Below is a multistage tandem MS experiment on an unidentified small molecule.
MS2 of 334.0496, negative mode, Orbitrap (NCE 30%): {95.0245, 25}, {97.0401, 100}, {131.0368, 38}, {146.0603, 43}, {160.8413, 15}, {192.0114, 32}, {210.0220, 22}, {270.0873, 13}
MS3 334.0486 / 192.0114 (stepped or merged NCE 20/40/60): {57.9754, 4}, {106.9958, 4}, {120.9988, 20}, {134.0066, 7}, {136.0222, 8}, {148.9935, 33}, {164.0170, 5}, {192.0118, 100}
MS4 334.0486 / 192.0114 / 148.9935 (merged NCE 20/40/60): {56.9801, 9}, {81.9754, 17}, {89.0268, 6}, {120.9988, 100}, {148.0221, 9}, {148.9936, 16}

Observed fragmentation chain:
C14H12N3O5S-, minus C5H6N2O3 gives C9H6NO2S-, minus C2H3O gives C7H3NOS-
1. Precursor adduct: [M-H]-
2. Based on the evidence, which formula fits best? C14H13N3O5S
3. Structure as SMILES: c1c(NC(=O)C2=C(O)c3ccccc3S(=O)(=O)N2C)noc1C
4. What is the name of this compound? isoxicam
